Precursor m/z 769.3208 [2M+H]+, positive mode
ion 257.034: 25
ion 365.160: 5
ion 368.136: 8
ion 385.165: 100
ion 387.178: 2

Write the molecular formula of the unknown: C18H20F4N4O
Formula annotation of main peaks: 385.165 C18H21F4N4O+
Instrument: Bruker timsTOF Pro 2
Energy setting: 20/40/60 eV combined
Collision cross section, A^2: 269.4
